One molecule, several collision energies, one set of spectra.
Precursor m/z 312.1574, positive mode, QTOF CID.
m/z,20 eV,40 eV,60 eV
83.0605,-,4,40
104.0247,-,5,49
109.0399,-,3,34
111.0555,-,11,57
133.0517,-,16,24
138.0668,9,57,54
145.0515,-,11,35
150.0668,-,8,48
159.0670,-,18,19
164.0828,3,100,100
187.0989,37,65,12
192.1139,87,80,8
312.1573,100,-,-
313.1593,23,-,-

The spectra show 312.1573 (C15H18N7O+) as the strongest signal at low energy, with 164.0828 (C8H10N3O+) taking its place at high energy.
Adduct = [M+H]+
Fragments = 192.1139 C10H14N3O+, 187.0989 C10H11N4+, 164.0828 C8H10N3O+, 159.0670 C8H7N4+, 150.0668 C7H8N3O+, 145.0515 C7H5N4+, 138.0668 C6H8N3O+, 133.0517 C6H5N4+
Formula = C15H17N7O
Smiles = Cn1ccnc(N2CCCC(Nc3cnc(C#N)cn3)C2)c1=O
Name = 5-{[1-(4-methyl-3-oxo-3,4-dihydropyrazin-2-yl)piperidin-3-yl]amino}pyrazine-2-carbonitrile
